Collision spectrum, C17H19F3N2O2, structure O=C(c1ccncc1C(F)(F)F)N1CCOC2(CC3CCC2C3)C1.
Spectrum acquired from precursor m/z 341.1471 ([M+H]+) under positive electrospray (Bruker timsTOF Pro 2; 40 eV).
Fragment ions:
m/z 79.0543, Int. 10.8 C6H7+ | m/z 107.0857, Int. 5.9 C8H11+ | m/z 148.0373, Int. 100.0 C6H5F3N+
m/z 156.0259, Int. 2.7 C7H4F2NO+ | m/z 166.1231, Int. 24.3 C10H16NO+ | m/z 174.0167, Int. 3.9 C7H3F3NO+
m/z 217.0597, Int. 2.5 C9H8F3N2O+ | m/z 341.1472, Int. 37.2 C17H20F3N2O2+
Collision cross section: 178.5
